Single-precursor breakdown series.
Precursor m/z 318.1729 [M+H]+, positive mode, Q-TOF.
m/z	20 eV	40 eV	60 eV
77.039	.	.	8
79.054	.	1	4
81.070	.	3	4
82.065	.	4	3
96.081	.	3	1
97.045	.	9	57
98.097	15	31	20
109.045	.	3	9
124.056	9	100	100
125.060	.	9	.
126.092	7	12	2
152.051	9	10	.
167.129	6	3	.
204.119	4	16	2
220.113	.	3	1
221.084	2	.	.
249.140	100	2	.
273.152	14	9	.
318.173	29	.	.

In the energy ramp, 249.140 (C14H18FN2O+) starts as the base peak and 124.056 (C7H7FN+) ends as it.
formula: C16H20FN5O
smiles: NC(=O)C(c1ccc(F)cc1)N1CCCCC1Cn1cncn1
